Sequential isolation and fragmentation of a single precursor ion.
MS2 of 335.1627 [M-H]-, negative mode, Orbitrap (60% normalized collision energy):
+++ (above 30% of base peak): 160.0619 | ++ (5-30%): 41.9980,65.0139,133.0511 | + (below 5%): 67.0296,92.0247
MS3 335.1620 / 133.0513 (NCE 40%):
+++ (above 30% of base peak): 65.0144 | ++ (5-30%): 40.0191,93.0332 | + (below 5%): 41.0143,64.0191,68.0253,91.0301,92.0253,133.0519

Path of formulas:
C18H19N6O-, minus C12H14N2O gives C6H5N4-
{"formula": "C18H20N6O", "smiles": "c1c(NCCNC(=O)c2ccc(CC)cc2)ncnc1-n1cccn1"}
